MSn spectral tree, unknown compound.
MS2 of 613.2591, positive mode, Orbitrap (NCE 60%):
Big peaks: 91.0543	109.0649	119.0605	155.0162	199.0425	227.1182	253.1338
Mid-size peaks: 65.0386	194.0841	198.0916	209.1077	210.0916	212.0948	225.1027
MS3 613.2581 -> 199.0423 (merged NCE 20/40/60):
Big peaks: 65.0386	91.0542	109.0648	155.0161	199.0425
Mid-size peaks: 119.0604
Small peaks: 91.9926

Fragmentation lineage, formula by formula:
C32H41N2O8S+ -(C23H30N2O5)-> C9H11O3S+
adduct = [M+H]+
formula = C32H40N2O8S
smiles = Cc1ccc(S(=O)(=O)OCCOCCOCCOc2ccc(C=Cc3ccc(N(C)C(=O)OC(C)(C)C)cc3)cn2)cc1
